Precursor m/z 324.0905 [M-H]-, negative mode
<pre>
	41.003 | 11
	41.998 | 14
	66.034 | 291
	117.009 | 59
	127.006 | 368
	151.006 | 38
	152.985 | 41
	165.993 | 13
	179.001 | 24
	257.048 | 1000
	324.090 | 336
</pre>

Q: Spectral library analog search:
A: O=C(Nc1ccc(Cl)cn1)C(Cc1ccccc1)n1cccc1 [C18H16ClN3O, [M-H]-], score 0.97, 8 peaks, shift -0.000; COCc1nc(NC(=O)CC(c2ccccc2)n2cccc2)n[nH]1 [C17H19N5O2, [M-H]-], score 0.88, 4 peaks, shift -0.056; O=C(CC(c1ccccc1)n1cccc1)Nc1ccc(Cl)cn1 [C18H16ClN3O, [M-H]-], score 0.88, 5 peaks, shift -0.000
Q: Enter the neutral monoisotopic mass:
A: 325.0982
Q: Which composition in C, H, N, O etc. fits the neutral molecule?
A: C18H16ClN3O
Q: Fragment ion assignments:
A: 257.048 C14H10ClN2O-, 127.006 C5H4ClN2-, 66.034 C4H4N-
Q: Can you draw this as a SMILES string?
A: O=C(Nc1ccc(Cl)nc1)C(Cc1ccccc1)n1cccc1
Q: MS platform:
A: Orbitrap ID-X
Q: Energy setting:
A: merged NCE 20/30/45/60
